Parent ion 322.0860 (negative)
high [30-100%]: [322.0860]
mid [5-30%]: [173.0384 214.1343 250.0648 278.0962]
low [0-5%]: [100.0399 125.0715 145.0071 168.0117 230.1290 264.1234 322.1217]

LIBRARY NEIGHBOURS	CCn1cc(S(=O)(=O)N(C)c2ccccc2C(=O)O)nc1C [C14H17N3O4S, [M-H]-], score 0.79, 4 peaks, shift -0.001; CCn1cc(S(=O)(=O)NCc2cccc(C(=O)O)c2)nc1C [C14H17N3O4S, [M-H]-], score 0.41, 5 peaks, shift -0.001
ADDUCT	[M-H]-
NEUTRAL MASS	323.0940
FORMULA	C14H17N3O4S
NEUTRAL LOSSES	CO2 (carbon dioxide) to 278.0962
SMILES	CCn1cc(S(=O)(=O)NCc2ccc(C(=O)O)cc2)nc1C
INSTRUMENT	Orbitrap ID-X
COLLISION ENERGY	NCE 20
